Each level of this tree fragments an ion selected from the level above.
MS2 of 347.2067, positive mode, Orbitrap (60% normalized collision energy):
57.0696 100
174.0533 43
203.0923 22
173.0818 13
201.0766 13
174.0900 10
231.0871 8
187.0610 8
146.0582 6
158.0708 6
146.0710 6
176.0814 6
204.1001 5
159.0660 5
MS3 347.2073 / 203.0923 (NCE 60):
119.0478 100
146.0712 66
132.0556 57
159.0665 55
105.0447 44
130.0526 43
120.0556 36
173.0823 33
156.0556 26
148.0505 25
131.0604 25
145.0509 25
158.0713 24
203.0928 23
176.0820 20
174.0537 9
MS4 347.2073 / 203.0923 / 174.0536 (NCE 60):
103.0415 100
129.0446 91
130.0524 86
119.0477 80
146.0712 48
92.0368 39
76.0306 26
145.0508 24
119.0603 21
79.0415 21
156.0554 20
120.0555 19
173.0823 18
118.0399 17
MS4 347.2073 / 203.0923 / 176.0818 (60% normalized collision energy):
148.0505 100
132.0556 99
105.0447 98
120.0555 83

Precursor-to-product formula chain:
C18H27N4O3+, minus C8H16O2 gives C10H11N4O+, minus C2H5 gives C8H6N4O+
C18H27N4O3+, minus C8H16O2 gives C10H11N4O+, minus CHN gives C9H10N3O+
{"adduct": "[M+H]+", "formula": "C18H26N4O3", "name": "2-ethyl-N-[7-(4-morpholinyl)-2,1,3-benzoxadiazol-4-yl]hexanamide", "smiles": "CCCCC(CC)C(=O)Nc1ccc(N2CCOCC2)c2nonc12"}
